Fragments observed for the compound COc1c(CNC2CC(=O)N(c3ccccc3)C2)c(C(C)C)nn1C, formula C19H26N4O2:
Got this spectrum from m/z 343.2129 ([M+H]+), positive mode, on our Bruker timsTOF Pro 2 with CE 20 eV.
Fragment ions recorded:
<5%: m/z 160.076 [C10H10NO+], 189.103 [C11H13N2O+], 153.103 [C8H13N2O+]
5-30%: m/z 174.092 [C11H12NO+]
>30%: m/z 343.213 [C19H27N4O2+], 155.119 [C8H15N2O+], 167.119 [C9H15N2O+]
